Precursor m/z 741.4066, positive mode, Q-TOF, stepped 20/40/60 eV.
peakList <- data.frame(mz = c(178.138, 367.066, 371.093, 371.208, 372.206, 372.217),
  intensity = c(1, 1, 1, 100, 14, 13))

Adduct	[2M+H]+
Formula	C20H26N4O3
Fragments	371.208 C20H27N4O3+
